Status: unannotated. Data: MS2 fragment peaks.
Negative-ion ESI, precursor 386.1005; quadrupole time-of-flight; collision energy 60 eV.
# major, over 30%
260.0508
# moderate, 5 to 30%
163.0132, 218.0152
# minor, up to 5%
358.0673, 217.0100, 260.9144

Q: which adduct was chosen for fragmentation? [M-H]-
Formula: C19H21N3O2S2
What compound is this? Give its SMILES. O=C1CCSc2ccc(C(=O)N3CCN(Cc4cccs4)CC3)cc2N1
